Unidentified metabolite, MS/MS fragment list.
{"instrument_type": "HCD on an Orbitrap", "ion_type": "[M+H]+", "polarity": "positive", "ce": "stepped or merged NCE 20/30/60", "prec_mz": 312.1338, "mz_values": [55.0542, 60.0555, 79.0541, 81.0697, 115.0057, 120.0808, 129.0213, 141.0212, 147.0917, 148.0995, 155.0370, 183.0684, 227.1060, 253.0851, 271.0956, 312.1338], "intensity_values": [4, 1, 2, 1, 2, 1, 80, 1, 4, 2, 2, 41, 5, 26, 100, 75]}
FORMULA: C12H18ClN7O
NAME: n,n-hexamethyleneamiloride
SMILES: N1(c2nc(N)c(C(=O)N=C(N)N)nc2Cl)CCCCCC1
